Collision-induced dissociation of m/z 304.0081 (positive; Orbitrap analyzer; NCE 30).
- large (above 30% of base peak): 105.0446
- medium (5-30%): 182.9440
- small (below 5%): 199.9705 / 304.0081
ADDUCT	[M+H]+
NEUTRAL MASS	303.0007
FORMULA	C13H10BrN3O
FRAGMENTS	182.9440 C7H4BrO+; 105.0446 C6H5N2+
GROUPS	amide; benzene ring; pyridine; aryl bromide
SMILES	c1cc(C=NNC(=O)c2ccccc2Br)ccn1
